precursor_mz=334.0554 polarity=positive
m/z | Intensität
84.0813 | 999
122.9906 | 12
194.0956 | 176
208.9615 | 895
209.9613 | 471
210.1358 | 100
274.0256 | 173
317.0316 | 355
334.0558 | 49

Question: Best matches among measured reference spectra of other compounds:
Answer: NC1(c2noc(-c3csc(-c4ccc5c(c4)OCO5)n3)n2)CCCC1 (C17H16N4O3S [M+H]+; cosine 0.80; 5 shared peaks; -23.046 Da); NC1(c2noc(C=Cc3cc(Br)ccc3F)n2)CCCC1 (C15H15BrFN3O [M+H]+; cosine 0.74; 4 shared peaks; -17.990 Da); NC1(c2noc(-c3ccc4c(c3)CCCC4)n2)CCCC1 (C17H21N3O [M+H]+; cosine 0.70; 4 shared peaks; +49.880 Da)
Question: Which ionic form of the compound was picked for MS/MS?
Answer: [M+H]+
Question: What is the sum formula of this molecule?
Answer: C15H16BrN3O
Question: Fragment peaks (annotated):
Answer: 317.0316 C15H14BrN2O+, 84.0813 C5H10N+
Question: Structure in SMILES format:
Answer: NC1(c2noc(C=Cc3cccc(Br)c3)n2)CCCC1
Question: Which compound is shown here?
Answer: 1-{5-[2-(3-bromophenyl)ethenyl]-1,2,4-oxadiazol-3-yl}cyclopentan-1-amine
Question: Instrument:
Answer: Bruker timsTOF Pro 2
Question: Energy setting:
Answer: 20 eV
Question: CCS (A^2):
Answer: 203.8
